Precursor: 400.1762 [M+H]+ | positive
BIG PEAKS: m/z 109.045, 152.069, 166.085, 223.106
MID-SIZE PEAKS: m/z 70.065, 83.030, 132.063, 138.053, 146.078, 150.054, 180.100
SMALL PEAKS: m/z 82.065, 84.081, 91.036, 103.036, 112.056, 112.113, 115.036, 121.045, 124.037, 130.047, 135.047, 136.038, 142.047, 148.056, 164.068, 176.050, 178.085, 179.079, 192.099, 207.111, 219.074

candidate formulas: C18H21F4N5O (+1.8 ppm), C17H25F4NO5 (+5.1 ppm), C20H24F3NO4 (+8.0 ppm); 90 CHNOPSFCl formulas within 10 ppm
formula: C18H21F4N5O
fragments: 223.106 C9H14F3N2O+, 180.100 C8H13F3N+, 166.085 C7H11F3N+, 152.069 C6H9F3N+, 150.054 C6H7F3N+, 146.078 C7H10F2N+, 132.063 C6H8F2N+, 70.065 C4H8N+
rdbe: 9
smiles: CCN1CCC(NC(=O)c2cn(Cc3cccc(F)c3)nn2)(C(F)(F)F)CC1
instrument: Bruker timsTOF Pro 2
collision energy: 60 eV
ccs: 198.4
